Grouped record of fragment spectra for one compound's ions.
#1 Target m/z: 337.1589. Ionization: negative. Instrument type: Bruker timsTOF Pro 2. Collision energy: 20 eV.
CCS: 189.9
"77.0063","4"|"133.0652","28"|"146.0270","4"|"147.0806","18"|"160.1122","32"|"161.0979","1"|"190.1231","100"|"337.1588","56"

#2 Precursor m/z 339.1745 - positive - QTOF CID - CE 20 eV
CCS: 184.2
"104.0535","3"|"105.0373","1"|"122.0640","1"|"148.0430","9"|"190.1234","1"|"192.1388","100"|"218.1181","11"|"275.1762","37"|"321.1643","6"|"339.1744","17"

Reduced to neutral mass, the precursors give 338.1662 from 337.1589 as [M-H]-; 338.1672 from 339.1745 as [M+H]+.
Formula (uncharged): C17H26N2O3S
Which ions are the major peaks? from the [M-H]- precursor, 190.1231 C12H16NO-, 160.1122 C11H14N-, 147.0806 C10H11O-, 133.0652 C9H9O-, 77.0063 C2H5OS-
Assigned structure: CCc1ccc(C2CN(C(=O)NC(C)CS(C)=O)CCO2)cc1
